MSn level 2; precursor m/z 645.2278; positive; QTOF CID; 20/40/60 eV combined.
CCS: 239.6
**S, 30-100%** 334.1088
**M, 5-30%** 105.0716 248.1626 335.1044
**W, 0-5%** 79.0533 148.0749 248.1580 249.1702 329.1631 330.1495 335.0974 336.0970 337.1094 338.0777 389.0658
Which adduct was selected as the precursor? [2M+Na]+. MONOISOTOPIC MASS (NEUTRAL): 311.1191. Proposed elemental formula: C15H21NO4S. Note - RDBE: 6. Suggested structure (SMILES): Cc1cccc(CS(=O)(=O)NC2CCC(C(=O)O)CC2)c1.
